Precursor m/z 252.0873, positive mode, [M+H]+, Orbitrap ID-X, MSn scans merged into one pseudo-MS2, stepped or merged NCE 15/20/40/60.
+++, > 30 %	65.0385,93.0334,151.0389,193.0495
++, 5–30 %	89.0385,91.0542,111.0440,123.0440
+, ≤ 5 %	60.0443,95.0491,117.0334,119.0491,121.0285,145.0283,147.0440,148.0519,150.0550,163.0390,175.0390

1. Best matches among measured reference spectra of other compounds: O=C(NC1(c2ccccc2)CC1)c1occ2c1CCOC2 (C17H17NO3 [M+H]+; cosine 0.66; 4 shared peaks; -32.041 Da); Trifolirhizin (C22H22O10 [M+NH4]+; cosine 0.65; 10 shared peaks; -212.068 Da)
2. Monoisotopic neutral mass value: 251.0794
3. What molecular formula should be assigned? C12H13NO5
4. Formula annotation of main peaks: 193.0495 C10H9O4+, 151.0389 C8H7O3+, 123.0440 C7H7O2+, 93.0334 C6H5O+, 91.0542 C7H7+, 89.0385 C7H5+, 65.0385 C5H5+, 60.0443 C2H6NO+
5. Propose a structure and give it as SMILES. CC(=O)NC(CC(=O)O)c1ccc2c(c1)OCO2
